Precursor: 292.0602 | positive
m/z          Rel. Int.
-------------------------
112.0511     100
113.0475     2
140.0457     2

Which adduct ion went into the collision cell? [M+H]+. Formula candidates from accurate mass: C12H10ClN5O2 (+2.1 ppm), C12H9F4NO3 (+3.7 ppm), C15H6FN5O (-9.3 ppm), C9H14ClN5O2S (-9.4 ppm); 53 CHNOPSFCl formulas within 10 ppm. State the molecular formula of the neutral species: C12H10ClN5O2. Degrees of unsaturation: 10. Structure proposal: Cn1ncn(CC(=O)Nc2ccc(C#N)c(Cl)c2)c1=O. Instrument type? Bruker timsTOF Pro 2. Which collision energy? 40 eV.
